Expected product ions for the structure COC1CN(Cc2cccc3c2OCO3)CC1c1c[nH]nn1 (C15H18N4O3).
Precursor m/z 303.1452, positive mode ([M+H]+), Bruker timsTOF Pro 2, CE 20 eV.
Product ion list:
```
303.1458; 999 <C15H19N4O3+>,
135.0446; 846 <C8H7O2+>,
167.0936; 56 <C7H11N4O+>,
112.0758; 54 <C6H10NO+>,
243.1130; 22
```
Ion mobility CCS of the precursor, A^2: 166.6
